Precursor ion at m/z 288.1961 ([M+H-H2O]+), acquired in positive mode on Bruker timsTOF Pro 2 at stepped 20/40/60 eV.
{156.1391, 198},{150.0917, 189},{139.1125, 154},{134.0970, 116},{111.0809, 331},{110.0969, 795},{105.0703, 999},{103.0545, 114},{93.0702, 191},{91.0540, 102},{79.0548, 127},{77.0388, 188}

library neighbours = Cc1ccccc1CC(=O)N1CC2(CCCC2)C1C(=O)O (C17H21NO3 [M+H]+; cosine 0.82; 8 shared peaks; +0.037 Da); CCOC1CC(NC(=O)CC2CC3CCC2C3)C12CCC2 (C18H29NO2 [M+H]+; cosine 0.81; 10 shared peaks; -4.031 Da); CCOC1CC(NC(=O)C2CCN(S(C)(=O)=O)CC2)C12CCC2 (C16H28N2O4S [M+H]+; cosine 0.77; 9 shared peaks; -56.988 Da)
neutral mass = 305.1991
candidate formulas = C18H27NO3 (+1.0 ppm), C11H27N7OS (-1.3 ppm), C16H24FN5 (-7.2 ppm), C16H26F3NO (+9.0 ppm), C14H23N7O (+9.8 ppm); 10 CHNOPSFCl formulas within 10 ppm
formula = C18H27NO3
fragments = 156.1391 C9H18NO+, 150.0917 C9H12NO+, 139.1125 C9H15O+, 111.0809 C7H11O+, 110.0969 C7H12N+, 105.0703 C8H9+, 93.0702 C7H9+, 77.0388 C6H5+
smiles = CCOC1CC(O)(CNC(=O)C(C)c2ccccc2)C1(C)C
